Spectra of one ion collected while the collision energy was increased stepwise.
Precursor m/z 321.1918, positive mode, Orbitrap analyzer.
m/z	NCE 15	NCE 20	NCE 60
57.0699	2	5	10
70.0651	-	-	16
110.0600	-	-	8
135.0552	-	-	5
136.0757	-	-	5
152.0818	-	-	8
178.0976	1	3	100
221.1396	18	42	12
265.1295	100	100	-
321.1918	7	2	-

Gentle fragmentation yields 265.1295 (C12H17N4O3+) as the main ion, while stronger fragmentation makes 178.0976 (C9H12N3O+) the main ion.
{"adduct": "[M+H]+", "formula": "C16H24N4O3", "smiles": "CC(C)(C)OC(=O)N1CCN(c2nc(C3CC3)cc(=O)[nH]2)CC1"}
